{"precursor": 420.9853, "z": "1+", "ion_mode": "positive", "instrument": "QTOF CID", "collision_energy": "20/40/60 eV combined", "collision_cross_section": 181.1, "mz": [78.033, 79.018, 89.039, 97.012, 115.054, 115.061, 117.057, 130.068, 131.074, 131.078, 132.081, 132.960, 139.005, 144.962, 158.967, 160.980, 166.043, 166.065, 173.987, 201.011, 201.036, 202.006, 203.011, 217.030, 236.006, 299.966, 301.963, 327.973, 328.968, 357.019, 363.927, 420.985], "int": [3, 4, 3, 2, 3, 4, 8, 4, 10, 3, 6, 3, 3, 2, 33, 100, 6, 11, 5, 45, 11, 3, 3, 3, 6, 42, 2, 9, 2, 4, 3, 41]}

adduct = [M+H]+
neutral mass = 419.9772
formula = C15H14Cl2N2O4S2
rdbe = 9
name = N1-cyclopropyl-N3-(2,5-dichlorophenyl)benzene-1,3-disulfonamide
smiles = O=S(=O)(Nc1cc(Cl)ccc1Cl)c1cccc(S(=O)(=O)NC2CC2)c1
